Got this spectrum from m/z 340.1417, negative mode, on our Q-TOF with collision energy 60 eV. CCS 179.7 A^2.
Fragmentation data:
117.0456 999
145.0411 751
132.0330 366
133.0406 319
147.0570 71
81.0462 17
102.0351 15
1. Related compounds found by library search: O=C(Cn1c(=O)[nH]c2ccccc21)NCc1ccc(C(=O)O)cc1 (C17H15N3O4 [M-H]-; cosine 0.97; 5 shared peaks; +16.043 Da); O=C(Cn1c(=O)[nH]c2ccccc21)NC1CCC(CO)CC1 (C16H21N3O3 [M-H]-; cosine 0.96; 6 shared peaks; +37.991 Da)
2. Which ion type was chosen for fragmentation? [M-H]-
3. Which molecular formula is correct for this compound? C17H19N5O3
4. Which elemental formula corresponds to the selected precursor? C17H18N5O3-
5. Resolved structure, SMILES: Cn1nccc1C1OCCC1NC(=O)Cn1c(=O)[nH]c2ccccc21
